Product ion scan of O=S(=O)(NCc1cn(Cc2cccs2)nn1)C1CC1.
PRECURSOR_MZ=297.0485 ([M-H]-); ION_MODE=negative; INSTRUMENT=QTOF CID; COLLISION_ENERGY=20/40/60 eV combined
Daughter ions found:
78.9738 3 HNO2S-
79.9820 14 H2NO2S-
82.9966 16 C4H3S-
105.0019 12 C3H5O2S-
120.0121 100 C3H6NO2S-
164.0286 7 C7H6N3S-
171.0232 16
191.0394 3 C8H7N4S-
297.0492 17 C11H13N4O2S2-
